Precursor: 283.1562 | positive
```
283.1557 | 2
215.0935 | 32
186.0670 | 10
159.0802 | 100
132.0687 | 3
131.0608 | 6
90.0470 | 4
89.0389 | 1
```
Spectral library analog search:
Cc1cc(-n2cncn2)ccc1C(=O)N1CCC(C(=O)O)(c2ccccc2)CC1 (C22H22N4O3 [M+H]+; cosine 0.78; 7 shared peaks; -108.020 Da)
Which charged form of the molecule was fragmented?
[M+H]+
Formula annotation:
C16H18N4O
Write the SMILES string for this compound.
C1CC1C1CCN1C(=O)Cc1ccc(-n2cnnc2)cc1
Which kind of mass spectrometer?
Bruker timsTOF Pro 2
CE:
40 eV
